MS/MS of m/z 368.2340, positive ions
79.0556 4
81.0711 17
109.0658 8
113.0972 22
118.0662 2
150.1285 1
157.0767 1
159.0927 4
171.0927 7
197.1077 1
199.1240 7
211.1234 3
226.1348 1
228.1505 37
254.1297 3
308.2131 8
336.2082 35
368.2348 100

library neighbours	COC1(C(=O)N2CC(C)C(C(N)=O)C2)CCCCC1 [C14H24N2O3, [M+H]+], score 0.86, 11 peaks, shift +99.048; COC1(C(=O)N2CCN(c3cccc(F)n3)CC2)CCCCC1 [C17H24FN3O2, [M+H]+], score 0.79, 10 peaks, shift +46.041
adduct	[M+H]+
formula	C22H29N3O2
neutral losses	CH4O (methanol) to 336.2082
smiles	COC1(C(=O)N2CCCC(c3nc(-c4ccccc4)c[nH]3)C2)CCCCC1
instrument	Bruker timsTOF Pro 2
collision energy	stepped 20/40/60 eV
ccs	189.3
